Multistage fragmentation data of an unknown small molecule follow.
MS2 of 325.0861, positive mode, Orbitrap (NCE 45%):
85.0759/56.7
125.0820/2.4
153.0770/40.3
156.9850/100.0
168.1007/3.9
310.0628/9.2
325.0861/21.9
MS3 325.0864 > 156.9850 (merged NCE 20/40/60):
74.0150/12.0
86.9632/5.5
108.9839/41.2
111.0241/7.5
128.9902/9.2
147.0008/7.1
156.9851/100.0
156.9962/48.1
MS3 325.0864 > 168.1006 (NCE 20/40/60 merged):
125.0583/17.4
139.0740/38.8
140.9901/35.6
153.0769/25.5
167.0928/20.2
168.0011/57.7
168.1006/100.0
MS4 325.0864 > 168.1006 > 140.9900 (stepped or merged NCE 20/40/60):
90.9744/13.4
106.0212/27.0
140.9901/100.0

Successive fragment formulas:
C14H15ClFN4O2+ -(C7H12N4O)-> C7H3ClFO+
C14H15ClFN4O2+ -(C7H3ClFO)-> C7H12N4O+
{"adduct": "[M+H]+", "formula": "C14H14ClFN4O2", "smiles": "COc1ncc(NC(=O)c2ccc(F)cc2Cl)c(N(C)C)n1"}
